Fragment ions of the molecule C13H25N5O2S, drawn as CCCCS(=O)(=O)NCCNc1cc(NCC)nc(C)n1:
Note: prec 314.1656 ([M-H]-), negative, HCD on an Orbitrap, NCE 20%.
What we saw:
major (> 30 %)	314.1645 [C13H24N5O2S-]
moderate (5–30 %)	136.0430 [C4H10NO2S-]; 194.1402 [C9H16N5-]
minor (≤ 5 %)	151.0981 [C7H11N4-]
